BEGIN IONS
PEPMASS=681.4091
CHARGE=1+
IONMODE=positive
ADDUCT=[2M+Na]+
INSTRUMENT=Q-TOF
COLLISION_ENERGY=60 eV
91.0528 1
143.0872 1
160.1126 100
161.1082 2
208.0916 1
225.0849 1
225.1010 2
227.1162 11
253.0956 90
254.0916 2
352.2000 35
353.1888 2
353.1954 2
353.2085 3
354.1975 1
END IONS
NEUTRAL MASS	329.2103
FORMULA	C19H27N3O2
GROUPS	amide; imide; tertiary amine; urea; benzene ring; pyrrolidine
SMILES	O=C(CN1CCC(c2ccccc2)C1)NC(=O)NC1CCCCC1
